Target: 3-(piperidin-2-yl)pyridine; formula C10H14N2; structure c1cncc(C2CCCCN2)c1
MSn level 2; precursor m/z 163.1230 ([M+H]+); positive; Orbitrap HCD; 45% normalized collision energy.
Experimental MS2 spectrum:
strong (>30%): 92.0493 [C6H6N+] 94.0649 [C6H8N+] 117.0571 [C8H7N+] 118.0649 [C8H8N+] 130.0651 [C9H8N+] 131.0728 [C9H9N+]
medium (5-30%): 65.0384 [C5H5+] 80.0492 [C5H6N+] 91.0540 [C7H7+] 93.0571 [C6H7N+] 106.0650 [C7H8N+] 120.0807 [C8H10N+] 134.0963 [C9H12N+] 144.0807 146.0964 [C10H12N+] 163.1231 [C10H15N2+]
weak (<5%): 129.0699 [C10H9+] 132.0806 [C9H10N+]
